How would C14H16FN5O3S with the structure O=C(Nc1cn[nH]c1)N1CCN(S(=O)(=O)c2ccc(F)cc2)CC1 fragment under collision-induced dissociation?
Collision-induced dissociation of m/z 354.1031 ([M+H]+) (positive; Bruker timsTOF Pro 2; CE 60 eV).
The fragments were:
strong (>30%): 95.0301 85.0770
medium (5-30%): 123.0360 110.0357 82.0405 75.0241
weak (<5%): 158.9912 142.9979 74.0154
CCS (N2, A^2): 178.1
